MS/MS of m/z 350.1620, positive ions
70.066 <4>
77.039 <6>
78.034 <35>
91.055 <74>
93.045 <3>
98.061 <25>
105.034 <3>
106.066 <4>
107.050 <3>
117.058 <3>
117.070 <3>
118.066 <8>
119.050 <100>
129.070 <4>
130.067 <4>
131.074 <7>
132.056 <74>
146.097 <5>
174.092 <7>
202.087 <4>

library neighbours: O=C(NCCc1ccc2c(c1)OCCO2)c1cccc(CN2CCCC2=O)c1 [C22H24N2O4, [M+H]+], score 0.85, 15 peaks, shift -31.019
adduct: [M+H]+
neutral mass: 349.1539
candidate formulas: C19H19N5O2 (+2.4 ppm), C16H23N5O2S (-7.2 ppm), C11H26F2N3O5P (-8.9 ppm); 55 CHNOPSFCl formulas within 10 ppm
formula: C19H19N5O2
fragments: 174.092 C11H12NO+; 132.056 C7H6N3+; 131.074 C9H9N+; 119.050 C8H7O+; 118.066 C8H8N+; 98.061 C5H8NO+; 91.055 C7H7+; 78.034 C5H4N+
smiles: O=C(NCc1nnc2ccccn12)c1cccc(CN2CCCC2=O)c1
instrument: Bruker timsTOF Pro 2
collision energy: 60 eV
ccs: 177.7
